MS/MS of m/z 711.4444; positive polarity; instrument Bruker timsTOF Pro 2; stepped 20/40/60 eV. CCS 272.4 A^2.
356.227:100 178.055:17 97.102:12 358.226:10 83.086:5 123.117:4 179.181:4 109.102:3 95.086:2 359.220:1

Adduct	[2M+H]+
Neutral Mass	355.2181
Formula	C19H33NO3S
Smiles	O=C(NCC1(C2CCCCC2)CCCCC1)C1CCCCS1(=O)=O
Name	N-({[1,1'-bi(cyclohexane)]-1-yl}methyl)-1,1-dioxo-1lambda6-thiane-2-carboxamide
